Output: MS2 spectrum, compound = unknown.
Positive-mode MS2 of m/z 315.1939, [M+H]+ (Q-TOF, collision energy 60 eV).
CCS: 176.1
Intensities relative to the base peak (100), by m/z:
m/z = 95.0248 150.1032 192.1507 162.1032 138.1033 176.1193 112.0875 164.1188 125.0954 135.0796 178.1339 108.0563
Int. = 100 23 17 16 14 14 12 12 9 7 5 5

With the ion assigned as [M+H]+, the free molecule has mass 315.1939 - 1.0073 = 314.1866.
Mass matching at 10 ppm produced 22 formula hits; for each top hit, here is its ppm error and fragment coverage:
C13H23FN6O2 -0.1 ppm, 100%
C14H27N4O2P -1.7 ppm, 100%
C16H22N6O +3.5 ppm, 100%
C15H26N2O5 +7.8 ppm, 100%
Fragments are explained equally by C16H22N6O and C15H26N2O5; identified formula C16H22N6O (+3.5 ppm, RDBE 9).
Major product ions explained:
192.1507 C11H18N3+, loss of C5H5N3O
162.1032 C9H12N3+, loss of C7H11N3O
150.1032 C8H12N3+, loss of C8H11N3O
138.1033 C7H12N3+, loss of C9H11N3O
95.0248 C4H3N2O+, loss of C12H20N4
Fragmentation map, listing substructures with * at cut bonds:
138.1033 *CC(*)c1nc(C(C)C)n[nH]1
95.0248 *C(=O)c1cnc[nH]1
Correct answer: CC(C)c1n[nH]c(C2CN(C(=O)c3cnc[nH]3)CC2C2CC2)n1 with formula C16H22N6O
